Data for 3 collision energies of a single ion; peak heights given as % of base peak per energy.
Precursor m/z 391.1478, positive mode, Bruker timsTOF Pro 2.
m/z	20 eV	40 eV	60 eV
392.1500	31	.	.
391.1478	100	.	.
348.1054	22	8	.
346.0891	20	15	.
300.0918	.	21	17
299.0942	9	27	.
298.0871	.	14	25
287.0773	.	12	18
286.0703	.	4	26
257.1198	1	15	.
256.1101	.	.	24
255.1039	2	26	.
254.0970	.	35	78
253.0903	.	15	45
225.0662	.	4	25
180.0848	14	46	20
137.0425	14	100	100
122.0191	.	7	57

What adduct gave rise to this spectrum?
[M+H]+
Main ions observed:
348.1054 C21H18NO2S+, 346.0891 C21H16NO2S+, 299.0942 C20H13NO2+, 298.0871 C20H12NO2+, 286.0703 C19H12NS+, 257.1198 C19H15N+, 255.1039 C19H13N+, 254.0970 C19H12N+
Provide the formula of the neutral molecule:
C23H22N2O2S
Annotation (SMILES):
CCN1CC(=Cc2ccc(SC)cc2)c2nc3ccccc3c(C(=O)O)c2C1
